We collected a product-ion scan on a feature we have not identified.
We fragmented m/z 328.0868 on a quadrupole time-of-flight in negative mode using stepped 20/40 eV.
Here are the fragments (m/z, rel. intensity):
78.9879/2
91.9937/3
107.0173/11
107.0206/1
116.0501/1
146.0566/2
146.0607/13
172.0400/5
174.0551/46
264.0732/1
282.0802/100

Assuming [M+HCOO]-, what neutral mass results? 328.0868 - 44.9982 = 283.0886 Da.
Neutral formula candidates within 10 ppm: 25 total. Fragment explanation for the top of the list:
C12H15FN3O2P 0.0 ppm, 100%
C11H11F2N5O2 +1.8 ppm, 99%
C13H17NO4S +2.7 ppm, 98%
C6H12ClF2N9 +4.8 ppm, 99%
C11H14FN5OS -6.0 ppm, 100%
The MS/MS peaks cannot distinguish C13H17NO4S from C12H15FN3O2P. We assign C13H17NO4S (+2.7 ppm error, RDBE 6).
Here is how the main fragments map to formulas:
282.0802 C13H16NO4S-, loss of formic acid from the adduct (CH2O2)
174.0551 C10H8NO2-, loss of C4H10O4S
146.0607 C9H8NO-, loss of C5H10O5S
107.0173 C3H7O2S-, loss of C11H11NO4
91.9937 C2H4O2S-, loss of C12H14NO4
Fragment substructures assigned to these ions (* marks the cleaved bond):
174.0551 *C(=O)NC1c2ccccc2CC1O
146.0607 *NC1c2ccccc2CC1O
107.0173 *C(C)S(C)(=O)=O
The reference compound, CC(C(=O)NC1c2ccccc2CC1O)S(C)(=O)=O, has the formula C13H17NO4S.
